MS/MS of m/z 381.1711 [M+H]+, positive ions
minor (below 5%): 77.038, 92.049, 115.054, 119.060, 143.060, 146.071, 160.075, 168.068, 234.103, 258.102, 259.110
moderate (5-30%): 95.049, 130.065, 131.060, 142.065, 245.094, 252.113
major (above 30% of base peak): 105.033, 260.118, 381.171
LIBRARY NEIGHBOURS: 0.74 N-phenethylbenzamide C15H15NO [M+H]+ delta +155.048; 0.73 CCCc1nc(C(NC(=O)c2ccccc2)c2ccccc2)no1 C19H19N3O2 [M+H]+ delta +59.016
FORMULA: C24H20N4O
PRECURSOR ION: C24H21N4O+
SMILES: O=C(NC(Cc1c[nH]c2ccccc12)c1nc2ccccc2[nH]1)c1ccccc1
INSTRUMENT: Orbitrap ID-X
COLLISION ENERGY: merged NCE 20/30/60
